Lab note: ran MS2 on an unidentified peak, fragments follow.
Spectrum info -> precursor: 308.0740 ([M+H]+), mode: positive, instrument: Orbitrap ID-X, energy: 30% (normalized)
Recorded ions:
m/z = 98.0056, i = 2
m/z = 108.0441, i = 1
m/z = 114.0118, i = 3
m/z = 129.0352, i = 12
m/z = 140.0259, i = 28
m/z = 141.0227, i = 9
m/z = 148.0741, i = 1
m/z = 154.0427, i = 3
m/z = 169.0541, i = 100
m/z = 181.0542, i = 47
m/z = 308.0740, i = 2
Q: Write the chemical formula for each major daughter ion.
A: 181.0542 C7H9N4S+; 169.0541 C6H9N4S+; 141.0227 C4H5N4S+; 140.0259 C7H7ClN+; 129.0352 C4H7N3S+
Q: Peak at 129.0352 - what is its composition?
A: C4H7N3S+
Q: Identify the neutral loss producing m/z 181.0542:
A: C6H6ClN
Q: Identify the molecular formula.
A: C13H14ClN5S
Q: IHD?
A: 9
Q: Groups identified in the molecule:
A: aniline nitrogen; nitrile; thioether; benzene ring; aryl chloride
Q: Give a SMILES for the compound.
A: CCn1c(CNc2ccc(Cl)cc2)nnc1SCC#N
